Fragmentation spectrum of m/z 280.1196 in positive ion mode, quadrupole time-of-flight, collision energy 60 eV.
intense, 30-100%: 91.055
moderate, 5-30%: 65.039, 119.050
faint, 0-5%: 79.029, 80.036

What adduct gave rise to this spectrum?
[M+H]+
exact_mass_neutral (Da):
279.1120
Give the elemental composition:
C15H13N5O
Which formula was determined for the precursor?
C15H14N5O+
Can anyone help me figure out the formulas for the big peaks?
119.050 C8H7O+, 91.055 C7H7+
Connectivity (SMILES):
Cc1ccccc1C(=O)Nc1cnn(-c2ncccn2)c1
Identify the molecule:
2-methyl-N-[1-(pyrimidin-2-yl)-1H-pyrazol-4-yl]benzamide
